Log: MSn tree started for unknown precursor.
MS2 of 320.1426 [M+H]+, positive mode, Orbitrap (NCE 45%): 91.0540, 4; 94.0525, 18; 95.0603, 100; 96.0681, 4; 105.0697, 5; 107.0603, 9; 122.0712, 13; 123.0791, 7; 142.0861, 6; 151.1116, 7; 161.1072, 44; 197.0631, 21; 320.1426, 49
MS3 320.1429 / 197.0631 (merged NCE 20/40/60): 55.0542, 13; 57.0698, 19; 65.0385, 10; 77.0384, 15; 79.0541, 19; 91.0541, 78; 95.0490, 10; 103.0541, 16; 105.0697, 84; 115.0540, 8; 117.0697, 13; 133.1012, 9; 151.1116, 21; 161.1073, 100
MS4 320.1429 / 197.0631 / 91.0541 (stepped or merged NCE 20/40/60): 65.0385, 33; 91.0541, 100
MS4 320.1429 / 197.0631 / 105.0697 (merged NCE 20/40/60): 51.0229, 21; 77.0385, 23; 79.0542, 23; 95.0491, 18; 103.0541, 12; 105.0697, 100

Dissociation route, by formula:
C16H22N3O2S+, minus C6H9N3 gives C10H13O2S+
1. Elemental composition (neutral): C16H21N3O2S
2. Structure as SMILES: C(C)(C)(C)c1ccc(S(=O)(=O)N2CCc3nc[nH]c3C2)cc1
